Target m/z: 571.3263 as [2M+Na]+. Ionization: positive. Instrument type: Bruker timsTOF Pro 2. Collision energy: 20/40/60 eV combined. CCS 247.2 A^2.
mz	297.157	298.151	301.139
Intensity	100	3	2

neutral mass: 274.1681
formula: C16H22N2O2
